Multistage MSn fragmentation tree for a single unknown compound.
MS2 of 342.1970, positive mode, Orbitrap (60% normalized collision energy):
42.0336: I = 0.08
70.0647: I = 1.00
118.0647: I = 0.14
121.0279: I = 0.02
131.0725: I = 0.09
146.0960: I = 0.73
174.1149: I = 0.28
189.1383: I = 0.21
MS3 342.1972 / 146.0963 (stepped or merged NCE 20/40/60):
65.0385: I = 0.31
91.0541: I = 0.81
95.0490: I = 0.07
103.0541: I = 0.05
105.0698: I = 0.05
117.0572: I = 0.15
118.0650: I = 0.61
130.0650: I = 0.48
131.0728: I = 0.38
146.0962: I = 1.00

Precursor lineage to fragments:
C20H25FN3O+, minus C10H13FN2O gives C10H12N+
adduct: [M+H]+
formula: C20H24FN3O
smiles: Cc1ccccc1N1CCN(CCC(=O)Nc2ccc(F)cc2)CC1
name: N-(4-fluorophenyl)-3-[4-(2-methylphenyl)piperazin-1-yl]propanamide
